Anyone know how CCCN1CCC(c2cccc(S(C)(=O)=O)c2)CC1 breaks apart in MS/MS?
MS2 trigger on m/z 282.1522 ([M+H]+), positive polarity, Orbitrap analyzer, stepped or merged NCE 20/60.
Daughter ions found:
(56.0495,5)
(70.0652,4)
(129.0700,5)
(161.1202,8)
(174.1281,8)
(203.1674,8)
(240.1057,13)
(282.1526,100)
